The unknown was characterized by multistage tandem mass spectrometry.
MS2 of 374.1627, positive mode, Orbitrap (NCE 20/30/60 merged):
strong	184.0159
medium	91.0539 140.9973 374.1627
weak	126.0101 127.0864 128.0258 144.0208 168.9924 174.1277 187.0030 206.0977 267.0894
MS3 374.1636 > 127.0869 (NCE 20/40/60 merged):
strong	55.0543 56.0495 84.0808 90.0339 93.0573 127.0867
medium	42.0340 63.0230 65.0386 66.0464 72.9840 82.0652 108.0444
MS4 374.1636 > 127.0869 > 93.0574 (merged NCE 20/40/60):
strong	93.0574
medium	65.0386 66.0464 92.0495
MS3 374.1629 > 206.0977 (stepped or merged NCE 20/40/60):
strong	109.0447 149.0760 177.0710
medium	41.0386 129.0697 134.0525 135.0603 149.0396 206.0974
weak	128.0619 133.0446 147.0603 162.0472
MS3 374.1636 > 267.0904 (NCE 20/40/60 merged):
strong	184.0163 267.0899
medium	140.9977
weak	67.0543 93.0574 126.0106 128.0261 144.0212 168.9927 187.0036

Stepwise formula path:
C20H25ClN3O2+ -(C14H14ClNO)-> C6H11N2O+ -(H4NO)-> C6H7N+
C20H25ClN3O2+ -(C7H9N)-> C13H16ClN2O2+
Ion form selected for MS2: [M+H]+
Which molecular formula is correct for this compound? C20H24ClN3O2
Likely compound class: Benzylpiperidines
What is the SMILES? COc1cc(N)c(Cl)cc1C(=O)NC1CCN(Cc2ccccc2)CC1
Identified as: Clebopride
